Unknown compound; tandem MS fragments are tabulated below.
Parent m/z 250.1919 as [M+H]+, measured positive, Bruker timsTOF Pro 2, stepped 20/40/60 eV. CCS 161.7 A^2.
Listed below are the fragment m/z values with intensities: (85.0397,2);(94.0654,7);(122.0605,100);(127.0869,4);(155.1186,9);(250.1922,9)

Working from [M+H]+: M = 250.1919 - 1.0073 = 249.1846 Da.
The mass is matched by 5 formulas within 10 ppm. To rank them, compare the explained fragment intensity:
C14H23N3O +2.1 ppm, 100%
C11H24FN3O2 -2.5 ppm, 0%
C12H28NO2P -4.6 ppm, 0%
C7H20FN9 +8.2 ppm, 0%
The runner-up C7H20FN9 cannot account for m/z 155.1186, which C14H23N3O explains as C8H15N2O+.
C14H23N3O was retained as the molecular formula: +2.1 ppm, RDBE 5, best fragment agreement.
Interpretation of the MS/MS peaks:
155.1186 C8H15N2O+, loss of C6H9N
127.0869 C6H11N2O+, loss of C8H13N
122.0605 C7H8NO+, loss of C7H16N2
94.0654 C6H8N+, loss of C8H16N2O
Matched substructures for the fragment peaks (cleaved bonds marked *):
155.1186 *C(=O)N(CCC)C1CCNC1
127.0869 *CN(C(*)=O)C1CCNC1
122.0605 *C(=O)c1ccc(C)n1C
94.0654 *c1ccc(C)n1C
Compound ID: 1,5-dimethyl-N-propyl-N-(pyrrolidin-3-yl)-1H-pyrrole-2-carboxamide; molecular formula C14H23N3O; SMILES CCCN(C(=O)c1ccc(C)n1C)C1CCNC1
A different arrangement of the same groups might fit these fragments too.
